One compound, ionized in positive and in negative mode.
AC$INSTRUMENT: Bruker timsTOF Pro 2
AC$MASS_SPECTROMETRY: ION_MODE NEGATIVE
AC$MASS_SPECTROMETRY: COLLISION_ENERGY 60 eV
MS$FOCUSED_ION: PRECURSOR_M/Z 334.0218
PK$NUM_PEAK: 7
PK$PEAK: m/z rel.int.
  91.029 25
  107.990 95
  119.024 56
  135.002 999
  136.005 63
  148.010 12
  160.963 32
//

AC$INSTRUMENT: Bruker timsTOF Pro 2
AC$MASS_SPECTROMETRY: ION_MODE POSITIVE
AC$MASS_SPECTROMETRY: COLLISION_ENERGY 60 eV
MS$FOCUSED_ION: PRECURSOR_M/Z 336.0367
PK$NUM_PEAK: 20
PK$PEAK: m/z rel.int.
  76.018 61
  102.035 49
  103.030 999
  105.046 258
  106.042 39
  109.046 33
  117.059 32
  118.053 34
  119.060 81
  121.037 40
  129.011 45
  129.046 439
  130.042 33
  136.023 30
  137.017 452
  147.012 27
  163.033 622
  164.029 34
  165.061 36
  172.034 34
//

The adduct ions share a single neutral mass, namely 335.0291 from 334.0218 as [M-H]-, 335.0294 from 336.0367 as [M+H]+.
{"formula": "C15H11ClFN3OS", "fragments": "from the [M+H]+ precursor, 137.017 C6H5N2S+; 109.046 C7H6F+; 76.018 C5H2N+", "smiles": "CC(Sc1cc(C#N)ccn1)C(=O)Nc1cc(Cl)ccc1F"}
